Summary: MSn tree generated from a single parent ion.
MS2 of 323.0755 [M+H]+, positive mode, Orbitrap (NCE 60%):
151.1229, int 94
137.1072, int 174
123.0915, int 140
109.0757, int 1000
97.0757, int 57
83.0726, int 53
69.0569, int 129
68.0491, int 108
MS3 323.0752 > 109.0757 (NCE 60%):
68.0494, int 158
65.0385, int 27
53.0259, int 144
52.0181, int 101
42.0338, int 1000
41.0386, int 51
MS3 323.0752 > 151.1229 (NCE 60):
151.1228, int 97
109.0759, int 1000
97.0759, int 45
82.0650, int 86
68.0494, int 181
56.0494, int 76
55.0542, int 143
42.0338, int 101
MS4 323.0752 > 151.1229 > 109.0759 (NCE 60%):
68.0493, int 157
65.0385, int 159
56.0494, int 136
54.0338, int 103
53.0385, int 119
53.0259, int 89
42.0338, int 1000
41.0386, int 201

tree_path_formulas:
C15H20BrN2O+ -(C9H11BrO)-> C6H9N2+
C15H20BrN2O+ -(C6H5BrO)-> C9H15N2+ -(C3H6)-> C6H9N2+
Question: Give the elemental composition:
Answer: C15H19BrN2O
Question: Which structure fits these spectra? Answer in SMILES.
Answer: Cc1n[nH]c(C)c1CCCCOc1ccc(Br)cc1
